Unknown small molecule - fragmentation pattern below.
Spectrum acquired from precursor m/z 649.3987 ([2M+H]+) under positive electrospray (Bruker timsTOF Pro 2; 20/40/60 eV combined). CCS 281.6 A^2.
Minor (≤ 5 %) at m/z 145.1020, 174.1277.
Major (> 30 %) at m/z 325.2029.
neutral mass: 324.1950
precursor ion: C38H49N8O2+
fragments: 325.2029 C19H25N4O+, 174.1277 C12H16N+
formula: C19H24N4O
smiles: Cc1nnc2n1CC(C(=O)N1CC(C)CC1c1ccccc1)CC2
name: 4-methyl-1-{3-methyl-5H,6H,7H,8H-[1,2,4]triazolo[4,3-a]pyridine-6-carbonyl}-2-phenylpyrrolidine
